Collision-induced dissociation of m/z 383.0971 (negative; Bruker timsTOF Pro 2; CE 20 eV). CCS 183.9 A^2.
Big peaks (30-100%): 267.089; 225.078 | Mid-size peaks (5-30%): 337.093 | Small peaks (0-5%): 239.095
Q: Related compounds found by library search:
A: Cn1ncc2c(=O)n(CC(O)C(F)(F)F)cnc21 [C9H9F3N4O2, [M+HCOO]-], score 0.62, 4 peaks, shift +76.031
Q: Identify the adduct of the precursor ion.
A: [M+HCOO]-
Q: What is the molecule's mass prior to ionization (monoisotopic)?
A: 338.0991
Q: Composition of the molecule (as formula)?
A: C15H13F3N4O2
Q: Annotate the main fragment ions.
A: 337.093 C15H12F3N4O2-, 267.089 C14H11N4O2-, 225.078 C12H9N4O-
Q: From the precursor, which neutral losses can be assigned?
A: CH2O2 (formic acid from the adduct) to 337.093
Q: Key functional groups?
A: alcohol; benzene ring; pyrazole; pyrimidine; trifluoromethyl
Q: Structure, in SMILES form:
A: C(O)(Cn1cnc2c(cnn2-c2ccccc2C)c1=O)C(F)(F)F
